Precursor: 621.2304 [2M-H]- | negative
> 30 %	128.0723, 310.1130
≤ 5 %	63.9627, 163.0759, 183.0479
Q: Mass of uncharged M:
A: 311.1191
Q: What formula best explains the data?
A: C15H21NO4S
Q: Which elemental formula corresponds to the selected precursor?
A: C30H41N2O8S2-
Q: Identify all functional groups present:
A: carboxylic acid, sulfonamide, benzene ring
Q: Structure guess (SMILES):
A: CCc1ccc(CS(=O)(=O)N(CC(=O)O)C2CCC2)cc1
Q: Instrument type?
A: Bruker timsTOF Pro 2
Q: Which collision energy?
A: stepped 20/40/60 eV
Q: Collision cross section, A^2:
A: 244.7
